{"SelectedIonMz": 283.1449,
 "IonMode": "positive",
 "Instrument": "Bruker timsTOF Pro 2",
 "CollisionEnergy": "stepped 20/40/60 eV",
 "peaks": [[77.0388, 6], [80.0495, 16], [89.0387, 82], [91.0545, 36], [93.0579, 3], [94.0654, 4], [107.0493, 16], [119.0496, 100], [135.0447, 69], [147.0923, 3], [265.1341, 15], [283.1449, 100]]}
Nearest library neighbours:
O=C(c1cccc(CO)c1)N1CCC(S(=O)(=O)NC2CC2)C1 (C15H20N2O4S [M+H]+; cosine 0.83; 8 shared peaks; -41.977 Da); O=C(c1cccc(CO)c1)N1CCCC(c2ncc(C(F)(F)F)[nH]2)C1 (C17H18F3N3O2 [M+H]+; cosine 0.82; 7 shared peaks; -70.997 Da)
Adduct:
[M+H]+
Molecular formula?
C17H18N2O2
Molecular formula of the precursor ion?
C17H19N2O2+
Which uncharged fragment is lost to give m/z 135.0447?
C9H12N2
What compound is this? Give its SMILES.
OCc1cccc(C(=O)N2CCCC2c2ccncc2)c1
